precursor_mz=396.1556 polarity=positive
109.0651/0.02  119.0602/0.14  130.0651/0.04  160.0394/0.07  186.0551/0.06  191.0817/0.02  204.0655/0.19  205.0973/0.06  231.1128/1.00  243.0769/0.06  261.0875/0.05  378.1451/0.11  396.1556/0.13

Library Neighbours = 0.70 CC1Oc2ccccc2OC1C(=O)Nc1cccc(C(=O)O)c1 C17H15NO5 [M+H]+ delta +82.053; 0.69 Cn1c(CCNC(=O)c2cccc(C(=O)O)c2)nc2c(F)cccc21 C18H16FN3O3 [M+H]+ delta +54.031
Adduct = [M+H]+
Candidate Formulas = C21H21N3O5 (+0.5 ppm), C14H26F5N3S2 (-1.3 ppm), C9H24F3N9OS2 (-3.6 ppm), C10H23F2N5O9 (+4.9 ppm); 63 CHNOPSFCl formulas within 5 ppm
Formula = C21H21N3O5
Fragments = 231.1128 C13H15N2O2+, 204.0655 C11H10NO3+, 119.0602 C7H7N2+
Groups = lactam, imide, alcohol, aniline nitrogen, benzene ring, morpholine
Smiles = O=C1c2ccccc2C(=O)N1CC(O)CNc1ccc(N2CCOCC2=O)cc1
Instrument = Orbitrap ID-X
Collision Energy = NCE 30%
